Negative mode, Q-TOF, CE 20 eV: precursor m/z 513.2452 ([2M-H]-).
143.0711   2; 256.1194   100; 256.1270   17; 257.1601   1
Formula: C12H19NO5
Rdbe: 4
Smiles: C(=O)(CCC1CCCO1)N1CCOCC1C(=O)O
